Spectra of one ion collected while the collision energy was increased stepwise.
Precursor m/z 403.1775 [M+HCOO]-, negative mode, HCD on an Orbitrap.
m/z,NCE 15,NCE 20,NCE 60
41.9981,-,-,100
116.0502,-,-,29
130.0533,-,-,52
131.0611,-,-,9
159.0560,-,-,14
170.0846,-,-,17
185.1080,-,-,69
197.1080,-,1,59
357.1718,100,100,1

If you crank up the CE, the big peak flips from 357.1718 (C22H21N4O-) to 41.9981 (CNO-).
{"formula": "C22H22N4O", "smiles": "Cc1cc(C#N)ccc1C(=O)N1CCC(Cc2nc3ccccc3[nH]2)CC1"}
